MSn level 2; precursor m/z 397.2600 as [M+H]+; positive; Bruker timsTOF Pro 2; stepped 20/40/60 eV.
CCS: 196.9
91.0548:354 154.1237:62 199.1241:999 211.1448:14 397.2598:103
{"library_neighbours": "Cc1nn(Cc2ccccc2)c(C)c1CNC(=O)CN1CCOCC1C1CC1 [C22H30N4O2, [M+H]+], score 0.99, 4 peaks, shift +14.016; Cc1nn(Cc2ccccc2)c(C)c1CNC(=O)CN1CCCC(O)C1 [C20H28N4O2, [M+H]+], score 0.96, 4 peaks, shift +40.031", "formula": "C23H32N4O2", "diagnostic_ions": "91.0548 = benzyl/tropylium", "smiles": "Cc1nn(Cc2ccccc2)c(C)c1CNC(=O)C1COCCN1C1CCCC1"}
